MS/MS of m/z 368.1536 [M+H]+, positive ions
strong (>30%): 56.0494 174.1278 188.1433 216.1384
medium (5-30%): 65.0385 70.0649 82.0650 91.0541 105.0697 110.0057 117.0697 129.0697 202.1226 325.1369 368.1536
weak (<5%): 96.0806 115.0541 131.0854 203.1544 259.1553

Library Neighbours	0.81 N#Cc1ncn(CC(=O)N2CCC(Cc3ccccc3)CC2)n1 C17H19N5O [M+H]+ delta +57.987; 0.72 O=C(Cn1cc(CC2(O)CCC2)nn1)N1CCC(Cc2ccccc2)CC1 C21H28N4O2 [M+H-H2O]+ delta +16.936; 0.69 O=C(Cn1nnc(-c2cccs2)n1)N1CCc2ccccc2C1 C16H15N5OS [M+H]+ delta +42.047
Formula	C19H21N5OS
Fragments	216.1384 C14H18NO+; 188.1433 C13H18N+; 174.1278 C12H16N+; 105.0697 C8H9+; 91.0541 C7H7+; 82.0650 C5H8N+; 70.0649 C4H8N+; 56.0494 C3H6N+
Diagnostic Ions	91.0541 = benzyl/tropylium
Groups	amide, benzene ring, piperidine, thiophene
Smiles	O=C(Cn1nnnc1-c1ccsc1)N1CCC(Cc2ccccc2)CC1
Instrument	Orbitrap ID-X, MSn scans merged into one pseudo-MS2
Collision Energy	stepped or merged NCE 20/30/40/60
